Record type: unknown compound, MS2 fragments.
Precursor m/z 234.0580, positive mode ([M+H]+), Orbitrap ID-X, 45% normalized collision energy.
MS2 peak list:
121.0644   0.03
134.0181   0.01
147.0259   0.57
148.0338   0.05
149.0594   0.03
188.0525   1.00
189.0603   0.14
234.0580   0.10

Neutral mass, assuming [M+H]+: 234.0580 - 1.0073 = 233.0507 Da.
We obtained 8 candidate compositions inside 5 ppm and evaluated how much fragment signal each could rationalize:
C12H11NO2S -1.4 ppm, 100%
C6H10F3NO5 -1.6 ppm, 93%
C9H9F2NO4 +3.3 ppm, 3%
C12H11NO2S accounts for m/z 121.0644 as C8H9O+, something the runner-up C6H10F3NO5 cannot do.
The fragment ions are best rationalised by C12H11NO2S (delta -1.4 ppm, RDBE 8).
Fragments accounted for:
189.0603 C11H11NS+, loss of CHO2
188.0525 C11H10NS+, loss of formic acid (or H2O + CO) (CH2O2)
Substructure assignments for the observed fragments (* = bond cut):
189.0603 *Cc1ccc(-c2csc(C)n2)cc1
188.0525 *Cc1ccc(-c2csc(C)n2)cc1
Compound: Cc1nc(-c2ccc(CC(=O)O)cc2)cs1; Formula: C12H11NO2S
